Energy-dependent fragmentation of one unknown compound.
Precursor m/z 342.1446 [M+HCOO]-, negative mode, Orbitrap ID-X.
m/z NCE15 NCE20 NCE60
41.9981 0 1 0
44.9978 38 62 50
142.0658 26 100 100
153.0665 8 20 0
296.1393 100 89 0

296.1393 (C17H18N3O2-) is most intense at low collision energy but is overtaken by 142.0658 (C10H8N-) at high collision energy.
fragments	296.1393 C17H18N3O2-; 153.0665 C7H9N2O2-; 142.0658 C10H8N-
formula	C17H19N3O2
smiles	O=C(NCC(=O)N1CCCC1)Nc1ccc2ccccc2c1
